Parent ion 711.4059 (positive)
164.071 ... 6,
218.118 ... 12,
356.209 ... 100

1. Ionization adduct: [2M+H]+
2. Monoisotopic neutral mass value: 355.2008
3. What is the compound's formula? C19H25N5O2
4. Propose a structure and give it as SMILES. O=C(COc1ccccc1CNC1CCc2ncnn2C1)NCC1CC1
5. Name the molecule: N-(cyclopropylmethyl)-2-{2-[({5H,6H,7H,8H-[1,2,4]triazolo[1,5-a]pyridin-6-yl}amino)methyl]phenoxy}acetamide
6. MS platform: Bruker timsTOF Pro 2
7. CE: 40 eV
8. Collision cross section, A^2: 255.1
